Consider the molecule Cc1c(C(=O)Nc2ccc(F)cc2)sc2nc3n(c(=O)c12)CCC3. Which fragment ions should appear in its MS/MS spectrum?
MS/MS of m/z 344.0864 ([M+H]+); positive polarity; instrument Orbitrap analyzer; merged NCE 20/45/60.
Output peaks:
above 30% of base peak | 344.0859 233.0378 207.0586 205.0429
5-30% | 206.0508 178.0194 140.0163 138.0006 110.0398
below 5% | 179.0272 177.0481 173.0708 172.0631 161.0707 156.0111 152.0163 112.0213 68.0493
